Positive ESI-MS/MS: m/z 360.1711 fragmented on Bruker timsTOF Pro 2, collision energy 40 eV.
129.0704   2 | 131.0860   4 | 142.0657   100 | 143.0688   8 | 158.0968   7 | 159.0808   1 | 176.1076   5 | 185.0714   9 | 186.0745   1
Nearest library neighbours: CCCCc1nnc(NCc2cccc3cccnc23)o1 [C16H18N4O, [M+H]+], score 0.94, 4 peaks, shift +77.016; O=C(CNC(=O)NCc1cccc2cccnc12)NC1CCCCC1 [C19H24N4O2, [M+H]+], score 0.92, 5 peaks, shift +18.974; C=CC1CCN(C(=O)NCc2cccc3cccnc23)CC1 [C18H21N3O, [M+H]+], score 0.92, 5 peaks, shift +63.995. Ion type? [M+H]+. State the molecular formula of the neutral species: C22H21N3O2. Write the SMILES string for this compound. c12ccccc1COC21CCN(C(=O)NCc2cccc3cccnc23)C1.
